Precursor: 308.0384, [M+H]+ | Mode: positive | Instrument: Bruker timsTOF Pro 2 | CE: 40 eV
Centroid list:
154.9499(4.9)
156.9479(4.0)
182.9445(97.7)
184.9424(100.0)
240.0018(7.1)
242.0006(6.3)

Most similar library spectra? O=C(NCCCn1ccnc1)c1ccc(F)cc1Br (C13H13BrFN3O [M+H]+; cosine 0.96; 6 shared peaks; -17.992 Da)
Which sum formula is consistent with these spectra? C13H14BrN3O
Annotate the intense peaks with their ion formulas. 240.0018 C10H11BrNO+; 182.9445 C7H4BrO+; 154.9499 C6H4Br+
SMILES: O=C(NCCCn1ccnc1)c1ccccc1Br
